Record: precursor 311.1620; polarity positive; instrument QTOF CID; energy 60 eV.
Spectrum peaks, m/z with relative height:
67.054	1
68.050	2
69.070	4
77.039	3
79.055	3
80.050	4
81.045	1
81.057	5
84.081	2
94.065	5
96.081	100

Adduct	[M+H]+
Fragments	96.081 C6H10N+; 94.065 C6H8N+; 81.057 C5H7N+
Formula	C16H18N6O
Rdbe	11
Smiles	c1ccc(-c2noc(CN3CCCC3Cn3cccn3)n2)nc1
